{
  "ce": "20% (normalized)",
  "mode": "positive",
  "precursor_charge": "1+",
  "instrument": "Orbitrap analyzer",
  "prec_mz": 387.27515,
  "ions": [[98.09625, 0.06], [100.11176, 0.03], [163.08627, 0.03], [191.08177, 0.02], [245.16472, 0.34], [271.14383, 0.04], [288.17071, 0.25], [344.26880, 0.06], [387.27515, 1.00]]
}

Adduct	[M+H]+
Formula	C22H34N4O2
Smiles	CC1CCN(C2CCC(NC(=O)C(Cc3ccccc3)NC(N)=O)CC2)CC1
